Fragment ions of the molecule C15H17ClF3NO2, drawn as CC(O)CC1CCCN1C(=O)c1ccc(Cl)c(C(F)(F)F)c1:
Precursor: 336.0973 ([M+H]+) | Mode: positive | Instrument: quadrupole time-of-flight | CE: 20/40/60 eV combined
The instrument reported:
masses <- c(95.086, 178.988, 206.983, 276.040, 318.087, 336.098)
heights <- c(5, 43, 100, 18, 45, 10)
